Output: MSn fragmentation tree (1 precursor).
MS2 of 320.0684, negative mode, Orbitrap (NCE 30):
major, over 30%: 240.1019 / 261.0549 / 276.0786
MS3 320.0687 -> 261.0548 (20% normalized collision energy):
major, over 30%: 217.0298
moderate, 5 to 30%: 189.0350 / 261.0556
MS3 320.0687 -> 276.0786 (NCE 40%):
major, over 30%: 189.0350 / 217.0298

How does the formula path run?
C16H15ClNO4- -(C2H3O2)-> C14H12ClNO2-
C16H15ClNO4- -(CO2)-> C15H15ClNO2-
{"adduct": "[M-H]-", "formula": "C16H16ClNO4", "smiles": "CCOC(=O)c1cc(-c2cc(Cl)ccc2C(=O)O)n(C)c1C", "name": "4-Chloro-2-(4-(ethoxycarbonyl)-1,5-dimethyl-1H-pyrrol-2-yl)benzoic acid"}
